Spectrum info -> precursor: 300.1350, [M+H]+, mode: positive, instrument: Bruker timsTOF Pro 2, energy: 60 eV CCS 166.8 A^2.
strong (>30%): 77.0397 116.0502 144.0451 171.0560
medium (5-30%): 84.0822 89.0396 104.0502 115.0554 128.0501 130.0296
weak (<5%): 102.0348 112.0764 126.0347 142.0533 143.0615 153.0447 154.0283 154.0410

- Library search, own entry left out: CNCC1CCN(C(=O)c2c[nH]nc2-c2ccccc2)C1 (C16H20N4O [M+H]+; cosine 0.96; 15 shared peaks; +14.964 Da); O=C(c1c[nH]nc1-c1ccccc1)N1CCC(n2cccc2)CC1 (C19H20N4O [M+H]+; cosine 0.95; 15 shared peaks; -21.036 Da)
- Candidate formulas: C13H18FN3O4 (-1.4 ppm), C16H17N3O3 (+2.4 ppm), C9H14FN9O2 (+7.6 ppm), C11H23F2N3S2 (-8.1 ppm); 31 CHNOPSFCl formulas within 10 ppm
- Based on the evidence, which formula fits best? C16H17N3O3
- Which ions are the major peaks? 171.0560 C10H7N2O+; 84.0822 C5H10N+; 77.0397 C6H5+
- double_bond_equivalents: 10
- What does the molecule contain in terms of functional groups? carboxylic acid; amide; benzene ring; piperidine; pyrazole
- Can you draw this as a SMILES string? O=C(O)C1CCCN(C(=O)c2c[nH]nc2-c2ccccc2)C1
